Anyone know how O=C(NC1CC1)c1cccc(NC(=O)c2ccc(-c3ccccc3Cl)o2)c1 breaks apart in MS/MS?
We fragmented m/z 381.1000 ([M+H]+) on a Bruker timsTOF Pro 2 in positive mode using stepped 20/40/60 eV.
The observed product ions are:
138.9947 7
149.0158 40
204.0812 14
205.0055 53
205.0883 8
233.0833 13
240.0577 8
324.0425 100
Ion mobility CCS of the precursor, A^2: 200.5
